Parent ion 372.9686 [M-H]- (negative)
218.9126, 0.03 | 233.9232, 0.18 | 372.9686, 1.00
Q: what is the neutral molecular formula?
C13H15BrN2O2S2
Q: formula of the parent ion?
C13H14BrN2O2S2-
Q: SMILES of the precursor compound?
Cc1nc(C)c(CCNS(=O)(=O)c2ccc(Br)cc2)s1
Instrument:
Orbitrap ID-X
Energy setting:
20% (normalized)
